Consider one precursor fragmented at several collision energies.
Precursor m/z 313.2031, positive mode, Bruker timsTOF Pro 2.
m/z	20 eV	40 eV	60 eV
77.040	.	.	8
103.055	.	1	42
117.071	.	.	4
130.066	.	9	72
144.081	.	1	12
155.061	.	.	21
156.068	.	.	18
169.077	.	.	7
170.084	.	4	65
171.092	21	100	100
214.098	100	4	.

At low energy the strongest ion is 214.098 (C12H12N3O+), but at high energy 171.092 (C11H11N2+) outgrows it.
Q: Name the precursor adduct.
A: [M+H]+
Q: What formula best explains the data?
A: C18H24N4O
Q: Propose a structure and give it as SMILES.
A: c1(C(NC(=O)N(C)CC2CCC2)c2ccccc2)nccn1C
